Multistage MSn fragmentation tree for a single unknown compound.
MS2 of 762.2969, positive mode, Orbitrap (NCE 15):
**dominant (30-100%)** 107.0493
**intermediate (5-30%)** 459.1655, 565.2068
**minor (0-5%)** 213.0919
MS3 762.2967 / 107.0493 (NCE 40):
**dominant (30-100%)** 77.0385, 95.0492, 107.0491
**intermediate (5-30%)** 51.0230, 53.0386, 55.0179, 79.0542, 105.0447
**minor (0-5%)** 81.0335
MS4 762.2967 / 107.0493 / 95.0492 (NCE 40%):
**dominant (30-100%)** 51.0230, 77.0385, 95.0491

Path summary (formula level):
C37H48NO16+, minus C30H41NO15 gives C7H7O+, minus C gives C6H7O+
Question: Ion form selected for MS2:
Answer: [M+NH4]+
Question: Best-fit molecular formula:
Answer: C37H44O16
Question: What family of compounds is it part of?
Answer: Organooxygen compounds / Carbohydrates and carbohydrate conjugates
Question: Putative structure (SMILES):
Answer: CC(=O)OC(C)C(O)(Cc1ccc(O)cc1)C(=O)OC(C)C(O)(Cc1ccc(O)cc1)C(=O)OCc1ccc(OC2OC(CO)C(O)C(O)C2O)cc1
